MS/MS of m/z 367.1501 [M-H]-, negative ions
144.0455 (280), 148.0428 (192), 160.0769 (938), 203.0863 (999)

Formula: C18H25FN2O3S. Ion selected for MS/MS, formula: C18H24FN2O3S-. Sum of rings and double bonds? 7. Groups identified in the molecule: amide, sulfonamide, benzene ring, aryl fluoride. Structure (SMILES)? CC(CC(=O)N1CC(S(=O)(=O)NC2CCCC2)C1)c1ccccc1F. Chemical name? N-cyclopentyl-1-[3-(2-fluorophenyl)butanoyl]azetidine-3-sulfonamide. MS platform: Bruker timsTOF Pro 2. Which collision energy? 40 eV. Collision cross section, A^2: 209.2.
